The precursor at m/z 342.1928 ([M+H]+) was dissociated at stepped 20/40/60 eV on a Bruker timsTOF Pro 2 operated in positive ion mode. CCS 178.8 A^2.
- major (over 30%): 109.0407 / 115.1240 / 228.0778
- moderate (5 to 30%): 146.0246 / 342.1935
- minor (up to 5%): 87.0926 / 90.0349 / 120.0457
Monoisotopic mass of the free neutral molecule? 341.1852
Formula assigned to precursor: C18H24N5O2+
Peak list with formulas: 228.0778 C12H10N3O2+; 146.0246 C8H4NO2+; 120.0457 C7H6NO+; 115.1240 C6H15N2+; 109.0407 C5H5N2O+
m/z 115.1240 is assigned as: C6H15N2+
Interpret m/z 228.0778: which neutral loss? C6H14N2
Assigned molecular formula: C18H23N5O2
Note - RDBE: 10
Key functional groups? amide, tertiary amine, benzene ring, pyrazole
2D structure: Cc1cc(C(=O)Nc2ccccc2C(=O)N2CCCN(C)CC2)[nH]n1
